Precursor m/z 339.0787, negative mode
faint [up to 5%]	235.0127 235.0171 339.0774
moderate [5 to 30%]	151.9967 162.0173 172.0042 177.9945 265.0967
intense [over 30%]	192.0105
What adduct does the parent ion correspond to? [M-H]-. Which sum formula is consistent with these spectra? C16H15F3N2OS. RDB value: 9. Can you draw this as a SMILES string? n1cc(C(F)(F)F)ccc1SCC(=O)NCCc1ccccc1. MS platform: Bruker timsTOF Pro 2. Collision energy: 20 eV. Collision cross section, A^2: 175.9.
